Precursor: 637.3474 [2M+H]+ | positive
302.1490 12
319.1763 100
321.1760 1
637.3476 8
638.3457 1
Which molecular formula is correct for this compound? C16H22N4O3. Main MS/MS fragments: 319.1763 C16H23N4O3+; 302.1490 C16H20N3O3+. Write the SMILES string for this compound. CC1(C)CN(C(=O)C2CC2)CCN1C(=O)c1cc(C(N)=O)c[nH]1. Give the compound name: 5-(4-cyclopropanecarbonyl-2,2-dimethylpiperazine-1-carbonyl)-1H-pyrrole-3-carboxamide. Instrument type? Bruker timsTOF Pro 2. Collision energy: 20 eV. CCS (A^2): 257.6.
